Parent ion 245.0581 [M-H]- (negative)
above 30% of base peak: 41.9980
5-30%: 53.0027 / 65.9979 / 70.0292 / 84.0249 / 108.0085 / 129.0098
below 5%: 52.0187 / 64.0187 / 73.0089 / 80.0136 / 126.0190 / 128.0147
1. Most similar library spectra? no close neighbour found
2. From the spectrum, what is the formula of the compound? C9H11FN2O5
3. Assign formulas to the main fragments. 129.0098 C7HN2O-, 108.0085 C5H2NO2-, 53.0027 C3HO-, 41.9980 CNO-
4. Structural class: 5-deoxyribonucleosides
5. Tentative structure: CC1OC(n2cc(F)c(=O)[nH]c2=O)C(O)C1O
6. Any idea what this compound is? doxifluridine
7. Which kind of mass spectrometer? Orbitrap ID-X
8. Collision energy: NCE 60
